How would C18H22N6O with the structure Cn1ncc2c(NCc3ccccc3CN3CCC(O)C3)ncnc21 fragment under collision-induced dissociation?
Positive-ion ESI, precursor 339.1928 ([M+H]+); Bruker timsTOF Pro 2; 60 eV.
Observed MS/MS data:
strong (>30%): 77.0386 [C6H5+] 93.0702 [C7H9+] 103.0545 [C8H7+] 105.0701 [C8H9+] 120.0813 [C8H10N+] 133.0513 [C6H5N4+]
medium (5-30%): 79.0544 [C6H7+] 91.0543 [C7H7+] 250.1093 [C14H12N5+] 252.1239 [C14H14N5+]
weak (<5%): 102.0470 [C8H6+] 117.0573 [C8H7N+] 118.0649 [C8H8N+] 128.0500 [C9H6N+] 147.0674 [C7H7N4+] 190.1233 [C12H16NO+] 223.0972 [C13H11N4+] 235.0961 [C14H11N4+] 236.0942 [C13H10N5+]
CCS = 177.3
